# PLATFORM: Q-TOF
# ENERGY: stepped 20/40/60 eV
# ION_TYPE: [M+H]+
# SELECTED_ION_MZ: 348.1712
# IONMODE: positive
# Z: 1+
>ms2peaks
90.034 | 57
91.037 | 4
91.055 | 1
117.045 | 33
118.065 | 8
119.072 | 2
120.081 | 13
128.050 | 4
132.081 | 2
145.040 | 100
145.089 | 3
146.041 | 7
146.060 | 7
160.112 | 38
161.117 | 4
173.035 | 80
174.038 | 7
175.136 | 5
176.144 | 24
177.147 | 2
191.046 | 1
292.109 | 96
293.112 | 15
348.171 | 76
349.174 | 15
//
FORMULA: C21H21N3O2
SMILES: CC(C)(C)c1ccc2c(c1)CCN2C(=O)c1n[nH]c(=O)c2ccccc12
